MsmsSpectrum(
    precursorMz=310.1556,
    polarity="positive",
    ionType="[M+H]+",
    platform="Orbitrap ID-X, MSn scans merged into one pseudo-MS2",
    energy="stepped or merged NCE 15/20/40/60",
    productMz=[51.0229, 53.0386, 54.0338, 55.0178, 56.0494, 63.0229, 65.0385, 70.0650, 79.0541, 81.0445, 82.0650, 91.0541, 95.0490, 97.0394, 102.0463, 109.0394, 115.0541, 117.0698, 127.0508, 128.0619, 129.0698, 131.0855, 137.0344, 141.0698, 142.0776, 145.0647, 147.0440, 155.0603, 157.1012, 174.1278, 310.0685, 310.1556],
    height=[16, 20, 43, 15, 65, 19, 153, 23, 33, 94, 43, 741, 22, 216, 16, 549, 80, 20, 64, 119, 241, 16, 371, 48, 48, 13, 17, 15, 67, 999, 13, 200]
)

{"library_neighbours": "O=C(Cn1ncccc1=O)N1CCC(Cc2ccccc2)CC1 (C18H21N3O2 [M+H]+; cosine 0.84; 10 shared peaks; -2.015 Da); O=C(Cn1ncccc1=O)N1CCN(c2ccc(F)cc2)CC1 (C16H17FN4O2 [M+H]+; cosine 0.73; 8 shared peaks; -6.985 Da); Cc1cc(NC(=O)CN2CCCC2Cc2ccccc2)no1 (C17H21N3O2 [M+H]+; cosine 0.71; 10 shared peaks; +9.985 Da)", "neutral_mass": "309.1477", "candidate_formulas": "C15H20FN3O3 (-1.8 ppm), C18H19N3O2 (+1.9 ppm), C10H23N5O4S (+4.0 ppm); 15 CHNOPSFCl formulas within 5 ppm", "formula": "C18H19N3O2", "fragments": "174.1278 C12H16N+, 109.0394 C5H5N2O+, 91.0541 C7H7+", "groups": "amide; benzene ring", "smiles": "O=C(Cn1ncccc1=O)N1CC2(CC(c3ccccc3)C2)C1"}
